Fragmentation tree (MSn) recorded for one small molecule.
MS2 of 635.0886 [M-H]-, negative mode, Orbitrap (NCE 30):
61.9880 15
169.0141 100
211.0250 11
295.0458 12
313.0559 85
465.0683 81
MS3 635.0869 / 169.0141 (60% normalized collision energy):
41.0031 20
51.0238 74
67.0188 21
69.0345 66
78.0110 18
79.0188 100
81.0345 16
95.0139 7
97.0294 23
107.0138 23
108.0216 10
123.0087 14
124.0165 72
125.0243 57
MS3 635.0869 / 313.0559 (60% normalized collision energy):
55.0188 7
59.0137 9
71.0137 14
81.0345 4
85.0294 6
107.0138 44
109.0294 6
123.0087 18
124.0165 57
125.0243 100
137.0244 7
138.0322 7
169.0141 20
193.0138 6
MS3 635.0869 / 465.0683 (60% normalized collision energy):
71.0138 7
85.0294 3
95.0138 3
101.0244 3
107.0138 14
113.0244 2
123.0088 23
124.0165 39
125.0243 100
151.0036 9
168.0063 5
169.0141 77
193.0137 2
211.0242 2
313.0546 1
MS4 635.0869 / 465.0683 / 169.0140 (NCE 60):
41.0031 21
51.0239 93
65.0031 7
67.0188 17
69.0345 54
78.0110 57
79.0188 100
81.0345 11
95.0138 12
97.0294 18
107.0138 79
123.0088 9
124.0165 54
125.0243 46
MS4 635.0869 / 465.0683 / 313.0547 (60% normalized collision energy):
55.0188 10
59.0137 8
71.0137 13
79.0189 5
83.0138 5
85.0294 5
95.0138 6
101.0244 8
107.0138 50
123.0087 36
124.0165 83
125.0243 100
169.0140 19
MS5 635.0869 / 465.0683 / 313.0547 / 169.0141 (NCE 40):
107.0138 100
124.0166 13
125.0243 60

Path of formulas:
C27H23O18-, minus C20H18O13 gives C7H5O5-
C27H23O18-, minus C14H10O9 gives C13H13O9-
C27H23O18-, minus C7H6O5 gives C20H17O13-, minus C13H12O8 gives C7H5O5-
C27H23O18-, minus C7H6O5 gives C20H17O13-, minus C7H4O4 gives C13H13O9-, minus C6H8O4 gives C7H5O5-
Which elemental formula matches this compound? C27H24O18. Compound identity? 1,2,6-Trigalloylglucose. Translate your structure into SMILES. C1(O)C(O)C(COC(=O)c2cc(O)c(O)c(O)c2)OC(OC(=O)c2cc(O)c(O)c(O)c2)C1OC(=O)c1cc(O)c(O)c(O)c1. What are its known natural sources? Punica granatum, Juglans mandshurica, Oenothera laciniata and 15 more.
